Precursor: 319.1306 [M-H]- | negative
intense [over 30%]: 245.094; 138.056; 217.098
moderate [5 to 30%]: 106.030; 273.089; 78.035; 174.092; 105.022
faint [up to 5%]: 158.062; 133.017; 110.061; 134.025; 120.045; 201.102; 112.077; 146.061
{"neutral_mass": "320.1372", "formula": "C16H20N2O5", "fragments": "273.089 C14H13N2O4-; 245.094 C13H13N2O3-; 217.098 C12H13N2O2-; 174.092 C11H12NO-; 138.056 C7H8NO2-; 106.030 C6H4NO-; 105.022 C6H3NO-; 78.035 C5H4N-", "rdbe": "8", "smiles": "CCOC(=O)c1cc(NC(=O)C2CCCCC(=O)N2)ccc1O", "instrument": "Bruker timsTOF Pro 2", "collision_energy": "40 eV", "ccs": "183.1"}
